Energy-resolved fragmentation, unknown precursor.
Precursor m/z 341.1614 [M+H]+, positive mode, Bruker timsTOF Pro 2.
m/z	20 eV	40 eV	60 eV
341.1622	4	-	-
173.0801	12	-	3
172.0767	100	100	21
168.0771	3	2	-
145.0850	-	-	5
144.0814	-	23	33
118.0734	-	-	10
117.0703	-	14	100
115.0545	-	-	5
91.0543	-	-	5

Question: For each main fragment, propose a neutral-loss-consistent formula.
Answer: 172.0767 C11H10NO+; 144.0814 C10H10N+
Question: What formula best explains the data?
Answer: C18H20N4O3
Question: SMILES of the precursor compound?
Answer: Cc1cc(C)c2cc(C(=O)N3CCOC(c4nnc(C)o4)C3)[nH]c2c1
